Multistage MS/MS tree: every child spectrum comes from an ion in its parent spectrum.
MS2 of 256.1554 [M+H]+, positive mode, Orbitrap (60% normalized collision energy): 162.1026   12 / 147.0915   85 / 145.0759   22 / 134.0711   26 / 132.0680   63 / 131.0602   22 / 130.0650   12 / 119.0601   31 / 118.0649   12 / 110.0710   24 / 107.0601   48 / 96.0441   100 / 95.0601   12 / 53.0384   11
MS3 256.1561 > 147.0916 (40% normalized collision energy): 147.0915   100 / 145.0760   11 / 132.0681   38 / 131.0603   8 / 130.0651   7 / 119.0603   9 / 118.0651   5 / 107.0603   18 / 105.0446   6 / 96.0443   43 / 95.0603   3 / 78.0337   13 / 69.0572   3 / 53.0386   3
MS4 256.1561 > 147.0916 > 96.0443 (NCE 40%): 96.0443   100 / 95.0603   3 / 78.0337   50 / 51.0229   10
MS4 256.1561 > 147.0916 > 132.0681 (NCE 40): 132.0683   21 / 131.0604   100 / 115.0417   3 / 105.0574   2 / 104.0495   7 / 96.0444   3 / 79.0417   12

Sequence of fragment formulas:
C14H18N5+ -(C5H7N3)-> C9H11N2+ -(CH3)-> C8H8N2+
Q: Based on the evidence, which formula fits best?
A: C14H17N5
Q: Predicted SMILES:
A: Cc1cc(NC2CCN(c3ccccn3)C2)ncn1
